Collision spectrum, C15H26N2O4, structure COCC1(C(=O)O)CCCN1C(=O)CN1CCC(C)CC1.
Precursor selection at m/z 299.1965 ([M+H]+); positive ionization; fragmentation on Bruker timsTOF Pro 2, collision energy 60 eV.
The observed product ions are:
Peak m/z   height [%] Ion
69.0702    16         C5H9+
70.0654    39         C4H8N+
82.0651    3          C5H8N+
96.0809    3          C6H10N+
97.0878    3          C6H11N+
112.1124   100        C7H14N+
